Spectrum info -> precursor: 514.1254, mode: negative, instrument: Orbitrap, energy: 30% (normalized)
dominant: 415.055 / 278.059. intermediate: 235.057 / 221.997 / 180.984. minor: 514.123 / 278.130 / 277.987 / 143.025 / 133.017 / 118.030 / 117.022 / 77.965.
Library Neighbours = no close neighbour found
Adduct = [M-H]-
Neutral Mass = 515.1326
Candidate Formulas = C25H23F2N3O5S (+0.1 ppm), C15H28Cl2N9O5P (-0.3 ppm), C14H27F5N7O2PS2 (+0.3 ppm), C20H31Cl2NO10 (+0.3 ppm), C21H26ClF4NO7 (-1.4 ppm); 226 CHNOPSFCl formulas within 5 ppm
Formula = C25H23F2N3O5S
Fragments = 180.984 C7H3NO3S-
Smiles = CC(C)(C)NC(=O)NS(=O)(=O)c1cc(C#N)ccc1Oc1cccc(-c2ccc(OC(F)F)cc2)c1
